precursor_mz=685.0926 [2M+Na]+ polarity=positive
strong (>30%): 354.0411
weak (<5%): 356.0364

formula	C14H15F2NO2S2
precursor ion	C28H30F4N2NaO4S4+
instrument	Bruker timsTOF Pro 2
collision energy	20 eV
ccs	237.1
